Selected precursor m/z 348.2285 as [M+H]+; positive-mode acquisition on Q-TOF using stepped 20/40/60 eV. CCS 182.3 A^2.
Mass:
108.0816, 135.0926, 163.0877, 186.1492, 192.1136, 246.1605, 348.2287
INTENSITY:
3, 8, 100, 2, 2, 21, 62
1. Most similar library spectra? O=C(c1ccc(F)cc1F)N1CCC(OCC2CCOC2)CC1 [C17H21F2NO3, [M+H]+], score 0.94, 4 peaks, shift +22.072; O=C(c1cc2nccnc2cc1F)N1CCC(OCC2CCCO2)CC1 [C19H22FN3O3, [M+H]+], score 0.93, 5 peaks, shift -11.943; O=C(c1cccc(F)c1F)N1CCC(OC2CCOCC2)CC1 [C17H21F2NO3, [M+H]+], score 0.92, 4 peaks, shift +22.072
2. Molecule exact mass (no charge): 347.2209
3. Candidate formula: C19H29N3O3
4. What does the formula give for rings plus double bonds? 7
5. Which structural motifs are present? amide, piperidine, pyrazole
6. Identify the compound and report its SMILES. O=C(c1n[nH]c2c1CCCCC2)N1CCC(OCC2CCOC2)CC1
